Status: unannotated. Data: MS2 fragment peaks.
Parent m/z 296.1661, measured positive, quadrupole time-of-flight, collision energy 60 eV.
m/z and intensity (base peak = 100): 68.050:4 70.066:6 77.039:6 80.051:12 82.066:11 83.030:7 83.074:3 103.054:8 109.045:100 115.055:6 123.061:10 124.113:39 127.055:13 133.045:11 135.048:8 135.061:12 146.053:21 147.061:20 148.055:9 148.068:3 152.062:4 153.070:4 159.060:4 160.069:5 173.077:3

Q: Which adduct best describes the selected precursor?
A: [M+H]+
Q: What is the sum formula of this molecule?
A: C16H22FNO3
Q: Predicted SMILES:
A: c1ccc(F)cc1CC1(O)CCN(C(=O)C(C)(C)O)CC1
